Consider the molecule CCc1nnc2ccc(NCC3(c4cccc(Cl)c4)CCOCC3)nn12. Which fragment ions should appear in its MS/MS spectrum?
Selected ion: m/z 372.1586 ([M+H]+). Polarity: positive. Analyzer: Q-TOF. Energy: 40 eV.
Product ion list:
MZ             abundance %
95.048         2.9
147.067        3.2
148.076        4.7
149.082        100.0
164.094        7.3
176.093        3.9
177.101        46.6
372.158        81.0
